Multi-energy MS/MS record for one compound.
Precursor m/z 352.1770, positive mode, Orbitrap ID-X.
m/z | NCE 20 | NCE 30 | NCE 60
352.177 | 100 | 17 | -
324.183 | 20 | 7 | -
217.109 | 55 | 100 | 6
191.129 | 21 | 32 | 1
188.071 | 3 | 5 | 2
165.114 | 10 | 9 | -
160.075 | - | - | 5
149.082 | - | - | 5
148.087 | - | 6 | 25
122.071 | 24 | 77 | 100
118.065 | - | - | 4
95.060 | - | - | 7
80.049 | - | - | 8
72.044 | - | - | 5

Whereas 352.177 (C19H22N5O2+) is the most intense fragment under gentle conditions, 122.071 (C6H8N3+) prevails under harsh ones.
{"adduct": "[M+H]+", "fragments": "324.183 C18H22N5O+, 217.109 C11H13N4O+, 191.129 C10H15N4+, 165.114 C8H13N4+, 148.087 C8H10N3+, 122.071 C6H8N3+", "formula": "C19H21N5O2", "smiles": "Cc1cccc(N2C(=O)CC(N3CCN(c4ncccn4)CC3)C2=O)c1"}
